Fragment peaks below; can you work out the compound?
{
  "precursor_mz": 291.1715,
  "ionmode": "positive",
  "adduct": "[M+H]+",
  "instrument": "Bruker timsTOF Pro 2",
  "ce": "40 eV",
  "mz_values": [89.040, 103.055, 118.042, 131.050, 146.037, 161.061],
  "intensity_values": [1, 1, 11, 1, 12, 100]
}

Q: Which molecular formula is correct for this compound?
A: C16H22N2O3
Q: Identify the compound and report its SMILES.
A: COc1cccc2cc(CNC(C(N)=O)C(C)(C)C)oc12
